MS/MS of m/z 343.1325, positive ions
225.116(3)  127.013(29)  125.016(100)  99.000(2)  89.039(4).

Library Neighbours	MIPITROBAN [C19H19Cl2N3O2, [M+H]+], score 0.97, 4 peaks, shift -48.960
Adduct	[M+H]+
Neutral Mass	342.1247
Formula	C18H19ClN4O
Fragments	125.016 C7H6Cl+; 89.039 C7H5+
Diagnostic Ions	125.016 = chlorobenzyl
Smiles	C(=O)(c1cc(C#N)c[nH]1)N1CCCN(Cc2ccc(Cl)cc2)CC1
Name	5-{4-[(4-chlorophenyl)methyl]-1,4-diazepane-1-carbonyl}-1H-pyrrole-3-carbonitrile
Instrument	Bruker timsTOF Pro 2
Collision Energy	40 eV
Ccs	186.3
